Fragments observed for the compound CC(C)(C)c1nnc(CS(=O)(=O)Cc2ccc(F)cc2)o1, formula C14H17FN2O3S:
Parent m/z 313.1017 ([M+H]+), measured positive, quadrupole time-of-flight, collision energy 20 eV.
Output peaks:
109.0452  100 C7H6F+
249.1398  67
248.1325  58
229.1341  16
313.1015  12 C14H18FN2O3S+
247.1235  10
191.0616  7
193.0779  3
CCS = 166.3
